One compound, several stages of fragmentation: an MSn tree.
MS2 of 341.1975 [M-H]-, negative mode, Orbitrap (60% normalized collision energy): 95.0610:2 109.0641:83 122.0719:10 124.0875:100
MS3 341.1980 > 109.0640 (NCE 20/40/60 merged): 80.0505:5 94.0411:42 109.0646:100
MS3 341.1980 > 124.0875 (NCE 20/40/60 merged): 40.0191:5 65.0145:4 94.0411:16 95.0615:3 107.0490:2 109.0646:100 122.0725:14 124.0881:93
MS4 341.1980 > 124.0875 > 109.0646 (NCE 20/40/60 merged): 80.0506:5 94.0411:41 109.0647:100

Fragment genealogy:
C19H25N4O2- -(C14H18NO2)-> C5H7N3-
C19H25N4O2- -(C13H15NO2)-> C6H10N3- -(CH3)-> C5H7N3-
Formula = C19H26N4O2
Smiles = CCc1cc(NC(=O)N2CCCC2Cc2cccc(OC)c2)n(C)n1
